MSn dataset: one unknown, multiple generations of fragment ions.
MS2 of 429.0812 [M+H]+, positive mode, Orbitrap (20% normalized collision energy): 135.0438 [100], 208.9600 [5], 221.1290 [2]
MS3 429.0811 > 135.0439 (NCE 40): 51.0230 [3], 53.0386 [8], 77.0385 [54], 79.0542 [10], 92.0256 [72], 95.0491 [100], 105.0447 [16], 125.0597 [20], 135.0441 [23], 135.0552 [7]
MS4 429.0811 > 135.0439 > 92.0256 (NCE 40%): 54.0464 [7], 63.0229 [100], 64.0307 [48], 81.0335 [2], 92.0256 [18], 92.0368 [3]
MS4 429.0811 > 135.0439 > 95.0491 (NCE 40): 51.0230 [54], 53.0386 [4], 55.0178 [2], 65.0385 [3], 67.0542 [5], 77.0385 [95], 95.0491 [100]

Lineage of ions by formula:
C21H22BrN2O3+ -(C13H15BrN2O)-> C8H7O2+ -(C2H3O)-> C6H4O+
C21H22BrN2O3+ -(C13H15BrN2O)-> C8H7O2+ -(C2O)-> C6H7O+
1. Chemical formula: C21H21BrN2O3
2. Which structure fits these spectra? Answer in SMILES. COc1ccc(C(=O)N2CCN(C(=O)C=Cc3ccc(Br)cc3)CC2)cc1
